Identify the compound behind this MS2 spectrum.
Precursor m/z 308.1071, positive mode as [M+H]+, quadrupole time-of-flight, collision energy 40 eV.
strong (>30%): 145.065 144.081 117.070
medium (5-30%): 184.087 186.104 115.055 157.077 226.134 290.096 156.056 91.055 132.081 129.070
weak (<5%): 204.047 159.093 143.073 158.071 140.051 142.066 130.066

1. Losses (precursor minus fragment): H2O (water) to 290.096
2. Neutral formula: C14H17N3O3S
3. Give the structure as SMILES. O=S(=O)(CCCO)c1nc(-c2ccc3c(c2)CCC3)n[nH]1
